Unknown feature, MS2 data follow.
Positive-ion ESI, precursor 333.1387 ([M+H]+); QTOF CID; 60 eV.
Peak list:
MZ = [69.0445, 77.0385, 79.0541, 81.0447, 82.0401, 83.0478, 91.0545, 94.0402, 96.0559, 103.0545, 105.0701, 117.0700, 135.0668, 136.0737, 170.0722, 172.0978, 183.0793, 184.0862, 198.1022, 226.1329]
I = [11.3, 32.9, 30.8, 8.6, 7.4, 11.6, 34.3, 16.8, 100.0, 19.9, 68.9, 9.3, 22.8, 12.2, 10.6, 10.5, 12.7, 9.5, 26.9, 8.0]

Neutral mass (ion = [M+H]+): 333.1387 - 1.0073 = 332.1314 Da.
Formula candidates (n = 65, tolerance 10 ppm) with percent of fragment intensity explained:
C13H21FN4O3S -1.3 ppm, 92%
C14H14F2N8 +1.4 ppm, 98%
C11H15F3N8O -2.0 ppm, 96%
C16H20N4O2S +2.2 ppm, 98%
Both C16H20N4O2S and C14H14F2N8 account for the product ions equally. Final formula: C16H20N4O2S (+2.2 ppm, RDBE 9).
Peak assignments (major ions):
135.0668 C6H7N4+, loss of C10H14O2S
105.0701 C8H9+, loss of C8H12N4O2S
96.0559 C4H6N3+, loss of C12H15NO2S
91.0545 C7H7+, loss of C9H14N4O2S; benzyl/tropylium
77.0385 C6H5+, loss of C10H16N4O2S; phenyl
Cleaved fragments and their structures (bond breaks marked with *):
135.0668 *Nc1ccn(CCC#N)n1
96.0559 *Cn1ccc(N*)n1
The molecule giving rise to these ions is c1c(S(=O)(=O)Nc2ccn(CCC#N)n2)ccc(CC)c1CC (C16H20N4O2S).
